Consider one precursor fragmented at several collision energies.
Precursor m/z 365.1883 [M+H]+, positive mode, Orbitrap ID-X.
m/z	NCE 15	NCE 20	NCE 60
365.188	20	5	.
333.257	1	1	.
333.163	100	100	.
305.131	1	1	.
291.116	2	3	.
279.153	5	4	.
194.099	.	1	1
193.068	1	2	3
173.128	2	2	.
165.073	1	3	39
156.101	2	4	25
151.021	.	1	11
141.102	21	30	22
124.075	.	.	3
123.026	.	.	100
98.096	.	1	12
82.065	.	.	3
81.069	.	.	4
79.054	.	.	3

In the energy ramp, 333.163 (C18H25N2O2S+) starts as the base peak and 123.026 (C7H7S+) ends as it.
1. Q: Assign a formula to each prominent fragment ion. 333.163 C18H25N2O2S+, 165.073 C10H13S+, 156.101 C8H14NO2+, 151.021 C8H7OS+, 141.102 C7H13N2O+, 123.026 C7H7S+, 98.096 C6H12N+
2. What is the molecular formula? C19H28N2O3S
3. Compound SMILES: COC(=O)N1CCC(CNC(=O)Cc2ccc(SC(C)C)cc2)CC1
